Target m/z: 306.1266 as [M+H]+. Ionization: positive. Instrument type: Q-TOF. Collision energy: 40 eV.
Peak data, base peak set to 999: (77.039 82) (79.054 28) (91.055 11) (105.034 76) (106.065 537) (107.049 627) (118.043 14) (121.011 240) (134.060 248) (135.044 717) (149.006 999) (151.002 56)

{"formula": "C15H19N3O2S", "smiles": "CC(C)(C)c1noc(CSCc2ccc(C(N)=O)cc2)n1"}
